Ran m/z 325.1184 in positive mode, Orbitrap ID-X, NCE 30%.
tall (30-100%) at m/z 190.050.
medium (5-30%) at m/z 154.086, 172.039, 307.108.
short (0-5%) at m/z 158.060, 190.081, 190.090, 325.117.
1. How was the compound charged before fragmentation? [M+H]+
2. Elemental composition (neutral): C18H16N2O4
3. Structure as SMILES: COc1ccc(NC(=O)c2c[nH]c3ccccc3c2=O)c(OC)c1
